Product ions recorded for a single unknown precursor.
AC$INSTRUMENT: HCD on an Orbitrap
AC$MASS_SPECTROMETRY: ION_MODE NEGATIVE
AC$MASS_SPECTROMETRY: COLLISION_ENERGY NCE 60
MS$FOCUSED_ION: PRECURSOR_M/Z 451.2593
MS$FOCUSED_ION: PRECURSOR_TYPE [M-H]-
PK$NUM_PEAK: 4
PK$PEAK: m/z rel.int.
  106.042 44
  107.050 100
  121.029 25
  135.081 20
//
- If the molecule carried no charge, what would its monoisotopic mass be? 452.2675
- State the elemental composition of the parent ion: C27H35N2O4-
- Which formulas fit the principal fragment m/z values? 135.081 C9H11O-, 121.029 C7H5O2-, 107.050 C7H7O-, 106.042 C7H6O-
- Which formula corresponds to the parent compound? C27H36N2O4
- Name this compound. Repaglinide
- Structure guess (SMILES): CCOc1cc(CC(=O)NC(CC(C)C)c2ccccc2N2CCCCC2)ccc1C(=O)O
- Name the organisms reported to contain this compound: Salvia regla
